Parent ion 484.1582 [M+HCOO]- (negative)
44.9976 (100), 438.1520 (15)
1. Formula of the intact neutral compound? C20H29N3O4S2
2. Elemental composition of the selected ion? C21H30N3O6S2-
3. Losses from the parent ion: CH2O2 (formic acid from the adduct) to 438.1520
4. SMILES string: O=C(NC1CCCC1)C1CCN(S(=O)(=O)c2cc(C(=O)N3CCCC3)cs2)CC1
5. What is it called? N-CYCLOPENTYL-1-{[4-(PYRROLIDINE-1-CARBONYL)THIOPHEN-2-YL]SULFONYL}PIPERIDINE-4-CARBOXAMIDE
6. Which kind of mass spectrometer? Orbitrap ID-X
7. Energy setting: NCE 20
